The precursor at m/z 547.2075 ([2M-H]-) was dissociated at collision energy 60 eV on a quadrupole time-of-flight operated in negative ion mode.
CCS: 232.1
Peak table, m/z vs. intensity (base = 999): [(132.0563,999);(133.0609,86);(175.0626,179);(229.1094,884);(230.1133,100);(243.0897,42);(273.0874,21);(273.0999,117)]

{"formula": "C13H14N4O3", "fragments": "229.1094 C12H13N4O-, 175.0626 C8H7N4O-, 132.0563 C7H6N3-", "name": "1-{3-methyl-2H-pyrazolo[3,4-b]pyridine-5-carbonyl}pyrrolidine-3-carboxylic acid", "smiles": "Cc1[nH]nc2ncc(C(=O)N3CCC(C(=O)O)C3)cc12"}
